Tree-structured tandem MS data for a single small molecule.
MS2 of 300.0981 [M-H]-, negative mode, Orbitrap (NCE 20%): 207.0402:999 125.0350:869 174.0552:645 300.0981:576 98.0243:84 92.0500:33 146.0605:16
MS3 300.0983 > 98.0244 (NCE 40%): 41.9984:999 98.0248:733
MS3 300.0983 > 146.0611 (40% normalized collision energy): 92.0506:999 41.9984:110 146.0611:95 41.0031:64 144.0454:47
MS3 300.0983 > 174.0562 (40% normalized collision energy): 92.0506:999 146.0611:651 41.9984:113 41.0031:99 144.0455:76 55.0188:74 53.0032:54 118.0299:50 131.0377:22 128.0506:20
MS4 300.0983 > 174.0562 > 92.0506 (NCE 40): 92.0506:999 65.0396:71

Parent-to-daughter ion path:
C15H14N3O4- -(C11H10N2O2)-> C4H4NO2-
C15H14N3O4- -(C6H6N2O3)-> C9H8NO-
C15H14N3O4- -(C5H6N2O2)-> C10H8NO2- -(C4H2O2)-> C6H6N-
What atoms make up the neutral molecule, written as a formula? C15H15N3O4. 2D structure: O=C(CCC(=O)Nc1ccccc1)NNC(=O)c1ccco1.
